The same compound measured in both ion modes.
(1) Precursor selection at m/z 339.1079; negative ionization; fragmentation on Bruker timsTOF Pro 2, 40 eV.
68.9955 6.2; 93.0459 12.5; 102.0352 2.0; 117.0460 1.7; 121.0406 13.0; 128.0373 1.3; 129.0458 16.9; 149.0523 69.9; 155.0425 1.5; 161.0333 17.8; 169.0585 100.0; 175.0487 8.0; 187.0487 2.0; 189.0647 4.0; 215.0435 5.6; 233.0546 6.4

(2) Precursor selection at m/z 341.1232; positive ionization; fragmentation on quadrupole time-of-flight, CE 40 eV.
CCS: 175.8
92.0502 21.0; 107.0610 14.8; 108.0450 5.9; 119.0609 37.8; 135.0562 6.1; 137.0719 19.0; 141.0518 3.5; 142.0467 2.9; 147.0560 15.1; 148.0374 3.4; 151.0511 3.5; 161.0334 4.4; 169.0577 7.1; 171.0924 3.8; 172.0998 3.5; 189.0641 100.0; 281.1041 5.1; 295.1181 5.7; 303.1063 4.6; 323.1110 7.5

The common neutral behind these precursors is 340.1152 from 339.1079 as [M-H]-, 340.1159 from 341.1232 as [M+H]+.
{"formula": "C15H15F3N4O2", "fragments": "from the [M-H]- precursor, 169.0585 C8H7F2N2-, 161.0333 C6H4F3N2-, 149.0523 C8H6FN2-, 129.0458 C8H5N2-, 121.0406 C6H5N2O-", "smiles": "O=C(Cn1nc(C(F)(F)F)c2c1CCC2)Nc1cnccc1CO"}
